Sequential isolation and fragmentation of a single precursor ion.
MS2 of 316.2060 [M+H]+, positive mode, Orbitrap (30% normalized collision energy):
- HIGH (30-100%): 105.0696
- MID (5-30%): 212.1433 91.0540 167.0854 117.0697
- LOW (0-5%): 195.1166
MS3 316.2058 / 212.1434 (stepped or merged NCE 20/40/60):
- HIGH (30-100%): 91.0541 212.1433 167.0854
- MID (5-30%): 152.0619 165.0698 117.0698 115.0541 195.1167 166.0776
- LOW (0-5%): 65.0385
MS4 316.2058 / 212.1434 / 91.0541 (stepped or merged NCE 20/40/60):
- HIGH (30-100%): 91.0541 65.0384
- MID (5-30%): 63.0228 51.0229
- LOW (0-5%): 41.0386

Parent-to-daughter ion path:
C23H26N+, minus C8H8 gives C15H18N+, minus C8H11N gives C7H7+
State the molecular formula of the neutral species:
C23H25N
Chemotaxonomic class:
Benzene and substituted derivatives / Diphenylmethanes
Q: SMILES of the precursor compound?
CC(NCCC(c1ccccc1)c1ccccc1)c1ccccc1
What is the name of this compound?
fendiline
